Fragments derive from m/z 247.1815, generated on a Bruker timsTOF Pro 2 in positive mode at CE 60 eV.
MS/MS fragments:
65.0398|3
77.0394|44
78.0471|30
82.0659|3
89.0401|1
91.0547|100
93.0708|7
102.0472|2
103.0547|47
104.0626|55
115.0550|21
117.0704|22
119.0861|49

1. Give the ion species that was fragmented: [M+H]+
2. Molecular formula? C15H22N2O
3. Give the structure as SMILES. CCc1cccc(CN2CC(C)C(C(N)=O)C2)c1
